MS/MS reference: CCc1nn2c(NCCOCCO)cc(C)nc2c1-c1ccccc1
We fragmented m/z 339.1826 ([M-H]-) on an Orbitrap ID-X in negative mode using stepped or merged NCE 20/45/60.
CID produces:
59.0134   30 [C2H3O2-]; 250.1345   37 [C16H16N3-]; 251.1297   18 [C15H15N4-]; 277.1449   55 [C17H17N4-]; 339.1819   100 [C19H23N4O2-]
